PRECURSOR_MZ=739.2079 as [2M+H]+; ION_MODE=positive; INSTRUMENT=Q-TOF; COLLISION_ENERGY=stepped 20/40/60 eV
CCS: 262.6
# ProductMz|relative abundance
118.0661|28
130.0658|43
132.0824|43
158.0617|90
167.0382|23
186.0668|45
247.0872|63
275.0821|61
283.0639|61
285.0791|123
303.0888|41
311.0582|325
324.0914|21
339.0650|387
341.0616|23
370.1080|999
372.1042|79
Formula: C18H16ClN5O2
Precursor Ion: C36H33Cl2N10O4+
Fragments: 186.0668 C10H8N3O+
Smiles: CNC(=O)c1ccc(Cl)c(NC(=O)c2cn(-c3cccc(C)c3)nn2)c1
